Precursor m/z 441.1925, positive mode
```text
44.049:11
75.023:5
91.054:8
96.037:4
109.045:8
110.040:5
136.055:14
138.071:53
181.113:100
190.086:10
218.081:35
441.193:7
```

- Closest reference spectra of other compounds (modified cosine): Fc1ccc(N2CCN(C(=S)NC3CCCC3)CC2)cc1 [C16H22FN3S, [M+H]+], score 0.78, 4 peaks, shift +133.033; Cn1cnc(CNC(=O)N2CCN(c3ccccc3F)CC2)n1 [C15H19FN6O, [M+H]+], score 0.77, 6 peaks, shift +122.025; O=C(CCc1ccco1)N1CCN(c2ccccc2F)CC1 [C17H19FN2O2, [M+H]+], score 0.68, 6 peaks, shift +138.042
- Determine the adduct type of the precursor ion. [M+H]+
- What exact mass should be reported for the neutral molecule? 440.1860
- Formula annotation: C23H25FN4O4
- Interpreted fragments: 218.081 C12H12NO3+; 181.113 C10H14FN2+; 138.071 C8H9FN+; 136.055 C8H7FN+; 44.049 C2H6N+
- DBE: 13
- Predicted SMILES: O=C(NC1CC(=O)N(c2ccc3c(c2)OCCO3)C1)N1CCN(c2ccc(F)cc2)CC1
- Instrument: Orbitrap ID-X, MSn scans merged into one pseudo-MS2
- Collision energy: NCE 15/20/40/60 merged
